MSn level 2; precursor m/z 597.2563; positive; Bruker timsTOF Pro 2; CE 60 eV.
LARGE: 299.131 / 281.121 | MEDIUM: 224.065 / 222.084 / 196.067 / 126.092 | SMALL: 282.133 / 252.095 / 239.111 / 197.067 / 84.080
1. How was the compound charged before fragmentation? [2M+H]+
2. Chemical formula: C13H16F2N4O2
3. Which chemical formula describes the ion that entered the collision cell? C26H33F4N8O4+
4. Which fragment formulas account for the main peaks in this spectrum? 281.121 C13H15F2N4O+; 196.067 C9H8F2N3+; 126.092 C7H12NO+
5. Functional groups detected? amide, lactam, pyrimidine
6. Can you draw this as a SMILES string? CN1CCC(CNC(=O)c2cc(C(F)F)ncn2)CC1=O
